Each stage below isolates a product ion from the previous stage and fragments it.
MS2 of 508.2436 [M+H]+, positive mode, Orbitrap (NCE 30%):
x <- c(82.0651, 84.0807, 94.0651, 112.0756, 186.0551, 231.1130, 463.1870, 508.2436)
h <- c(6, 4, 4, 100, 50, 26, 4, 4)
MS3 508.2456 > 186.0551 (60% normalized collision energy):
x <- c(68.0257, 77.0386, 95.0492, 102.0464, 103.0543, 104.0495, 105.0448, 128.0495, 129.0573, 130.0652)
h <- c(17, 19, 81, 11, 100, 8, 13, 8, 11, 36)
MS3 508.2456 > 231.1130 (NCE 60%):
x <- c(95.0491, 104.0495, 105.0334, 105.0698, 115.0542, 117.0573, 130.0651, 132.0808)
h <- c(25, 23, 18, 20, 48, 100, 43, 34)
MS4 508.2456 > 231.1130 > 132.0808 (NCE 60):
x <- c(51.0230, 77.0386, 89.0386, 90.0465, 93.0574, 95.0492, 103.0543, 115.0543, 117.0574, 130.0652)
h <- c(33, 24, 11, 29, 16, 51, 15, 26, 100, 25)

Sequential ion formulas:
C29H30N7O2+ -(C18H22N6)-> C11H8NO2+
C29H30N7O2+ -(C16H15N5)-> C13H15N2O2+ -(C4H5NO2)-> C9H10N+
What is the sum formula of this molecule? C29H29N7O2
What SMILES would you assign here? Cc1cc(NC(=O)c2cccc(NC(=O)C=CCN(C)C)c2)ccc1Nc1nccc(-c2cccnc2)n1
Give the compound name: JNK-IN-8
